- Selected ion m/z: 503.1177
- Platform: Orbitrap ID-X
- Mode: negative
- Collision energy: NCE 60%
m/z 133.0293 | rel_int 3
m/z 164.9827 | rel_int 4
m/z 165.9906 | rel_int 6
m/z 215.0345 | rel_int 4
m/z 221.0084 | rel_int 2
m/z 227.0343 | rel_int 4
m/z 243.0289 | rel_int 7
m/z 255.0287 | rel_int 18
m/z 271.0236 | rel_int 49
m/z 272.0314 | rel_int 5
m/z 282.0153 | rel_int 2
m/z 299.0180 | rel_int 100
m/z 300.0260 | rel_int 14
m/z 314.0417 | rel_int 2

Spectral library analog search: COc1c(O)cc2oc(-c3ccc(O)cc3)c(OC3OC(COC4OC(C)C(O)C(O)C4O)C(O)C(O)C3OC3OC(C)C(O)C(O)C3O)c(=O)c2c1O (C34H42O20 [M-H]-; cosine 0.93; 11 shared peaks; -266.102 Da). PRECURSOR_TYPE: [M-H]-. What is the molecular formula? C24H24O12. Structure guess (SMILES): O=C(C)Oc1c(OC)cc(O)c2c(=O)c(OC3OC(C)C(O)C(O)C3O)c(-c3ccc(O)cc3)oc12.
